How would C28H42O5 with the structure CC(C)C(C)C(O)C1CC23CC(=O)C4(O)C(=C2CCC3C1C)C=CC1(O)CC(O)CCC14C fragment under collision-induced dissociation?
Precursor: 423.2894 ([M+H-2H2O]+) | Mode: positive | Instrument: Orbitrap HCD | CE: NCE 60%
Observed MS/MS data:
# strong
55.0541 [C4H7+],67.0540 [C5H7+],71.0852 [C5H11+],79.0540 [C6H7+],83.0852 [C6H11+],93.0696 [C7H9+],105.0696 [C8H9+],107.0853 [C8H11+],119.0853 [C9H11+],121.1009 [C9H13+],135.0803 [C9H11O+],145.1010 [C11H13+],149.0960 [C10H13O+],171.0804 [C12H11O+],189.0910 [C12H13O2+]
# medium
81.0696 [C6H9+],91.0540 [C7H7+],95.0852 [C7H11+],131.0854 [C10H11+],169.1010 [C13H13+]
